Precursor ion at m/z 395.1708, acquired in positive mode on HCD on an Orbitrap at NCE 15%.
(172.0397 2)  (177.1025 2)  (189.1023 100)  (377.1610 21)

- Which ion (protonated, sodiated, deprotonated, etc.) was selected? [M+H]+
- Best-fit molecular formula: C21H22N4O4
- Annotated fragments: 377.1610 C21H21N4O3+, 189.1023 C11H13N2O+
- Annotated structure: Cn1cc2c(n1)C(O)CC1(CCN(C(=O)c3ccc(-c4cnco4)cc3)CC1)O2
- Title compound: 2'-methyl-1-[4-(1,3-oxazol-5-yl)benzoyl]-6',7'-dihydro-2'H-spiro[piperidine-4,5'-pyrano[3,2-c]pyrazol]-7'-ol
